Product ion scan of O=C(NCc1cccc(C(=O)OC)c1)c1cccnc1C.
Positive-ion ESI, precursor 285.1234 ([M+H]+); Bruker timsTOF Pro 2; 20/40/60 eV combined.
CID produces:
Product m/z & abundance & Annotation \\
285.1240 & 100 & C16H17N2O3+ \\
253.0976 & 88 & C15H13N2O2+ \\
92.0498 & 55 & C6H6N+ \\
120.0451 & 51 & C7H6NO+ \\
149.0601 & 51 & C9H9O2+ \\
91.0546 & 36 & C7H7+ \\
119.0495 & 32 & C8H7O+ \\
122.0602 & 6 & C7H8NO+ \\
94.0647 & 6 & C6H8N+ \\
